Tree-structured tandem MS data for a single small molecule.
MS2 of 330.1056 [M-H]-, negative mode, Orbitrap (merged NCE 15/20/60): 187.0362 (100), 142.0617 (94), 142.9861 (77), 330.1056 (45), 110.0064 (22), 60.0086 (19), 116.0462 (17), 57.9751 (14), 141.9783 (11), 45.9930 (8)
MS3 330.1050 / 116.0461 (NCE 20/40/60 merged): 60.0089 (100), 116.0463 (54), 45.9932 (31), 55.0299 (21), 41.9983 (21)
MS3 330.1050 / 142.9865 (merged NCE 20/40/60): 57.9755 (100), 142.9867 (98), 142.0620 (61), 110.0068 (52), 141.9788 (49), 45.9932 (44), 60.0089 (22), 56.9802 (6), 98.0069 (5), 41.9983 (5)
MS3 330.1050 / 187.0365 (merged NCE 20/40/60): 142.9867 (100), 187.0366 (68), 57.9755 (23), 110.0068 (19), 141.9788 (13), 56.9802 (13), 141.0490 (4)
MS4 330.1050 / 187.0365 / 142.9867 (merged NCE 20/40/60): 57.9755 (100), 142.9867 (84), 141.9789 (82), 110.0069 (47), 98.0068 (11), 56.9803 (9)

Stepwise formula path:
C12H20N5O2S2-, minus C9H14N2S2 gives C3H6N3O2-
C12H20N5O2S2-, minus C7H15N4O2 gives C5H5NS2-
C12H20N5O2S2-, minus C5H9N3O2 gives C7H11N2S2-, minus C2H6N gives C5H5NS2-
Question: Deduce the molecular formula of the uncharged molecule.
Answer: C12H21N5O2S2
Question: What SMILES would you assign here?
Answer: CNC(=C[N+](=O)[O-])NCCSCc1csc(CN(C)C)n1
Question: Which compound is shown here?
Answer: Axid Ar
